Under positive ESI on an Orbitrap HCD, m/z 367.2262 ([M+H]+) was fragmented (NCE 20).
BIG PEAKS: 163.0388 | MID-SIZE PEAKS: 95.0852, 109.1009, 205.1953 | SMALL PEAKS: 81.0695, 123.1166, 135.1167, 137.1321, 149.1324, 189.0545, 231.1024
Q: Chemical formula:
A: C24H30O3
Q: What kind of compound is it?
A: Lipids and lipid-like molecules > Prenol lipids
Q: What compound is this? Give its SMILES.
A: c12ccc(OCC=C(C)CCC=C(C)CCC=C(C)C)cc1oc(=O)cc2
Q: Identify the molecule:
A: Umbelliprenin
